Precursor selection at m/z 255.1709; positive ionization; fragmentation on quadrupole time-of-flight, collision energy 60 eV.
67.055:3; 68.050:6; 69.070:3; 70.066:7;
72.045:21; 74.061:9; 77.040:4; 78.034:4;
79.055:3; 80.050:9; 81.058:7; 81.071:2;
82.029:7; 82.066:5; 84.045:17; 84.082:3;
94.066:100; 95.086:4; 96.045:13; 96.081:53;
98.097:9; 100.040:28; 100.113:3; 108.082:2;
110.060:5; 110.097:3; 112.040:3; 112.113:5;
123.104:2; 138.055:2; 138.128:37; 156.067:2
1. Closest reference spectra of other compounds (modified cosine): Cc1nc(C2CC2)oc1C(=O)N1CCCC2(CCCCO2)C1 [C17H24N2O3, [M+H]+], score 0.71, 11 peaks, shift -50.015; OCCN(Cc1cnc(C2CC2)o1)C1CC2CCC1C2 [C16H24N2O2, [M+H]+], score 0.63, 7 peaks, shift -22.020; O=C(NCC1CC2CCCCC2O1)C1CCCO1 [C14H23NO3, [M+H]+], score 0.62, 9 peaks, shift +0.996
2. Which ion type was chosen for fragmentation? [M+H]+
3. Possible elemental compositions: C13H22N2O3 (+2.3 ppm), C11H24F2N2S (+3.1 ppm), C8H23ClN6O (+5.7 ppm), C7H23N6O2P (+6.3 ppm), C11H19FN6 (-7.5 ppm); 8 CHNOPSFCl formulas within 10 ppm
4. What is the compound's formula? C13H22N2O3
5. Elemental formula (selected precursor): C13H23N2O3+
6. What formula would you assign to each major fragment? 138.128 C9H16N+; 100.040 C4H6NO2+; 96.081 C6H10N+; 96.045 C5H6NO+; 94.066 C6H8N+; 84.045 C4H6NO+; 80.050 C5H6N+; 72.045 C3H6NO+
7. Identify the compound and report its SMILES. CC1CCN(CC(O)CN2C(=O)CCC2=O)CC1
